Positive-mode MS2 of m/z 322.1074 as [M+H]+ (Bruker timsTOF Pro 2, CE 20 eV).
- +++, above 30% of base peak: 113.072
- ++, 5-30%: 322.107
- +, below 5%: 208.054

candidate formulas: C14H16ClN5O2 (+2.7 ppm), C9H21FNO8P (+3.9 ppm), C11H22ClF2NO3S (+7.6 ppm); 63 CHNOPSFCl formulas within 10 ppm
formula: C14H16ClN5O2
name: 1-{2-[4-(2-chloro-4-methoxyphenyl)-1H-1,2,3-triazol-1-yl]ethyl}imidazolidin-2-one
smiles: COc1ccc(-c2cn(CCN3CCNC3=O)nn2)c(Cl)c1
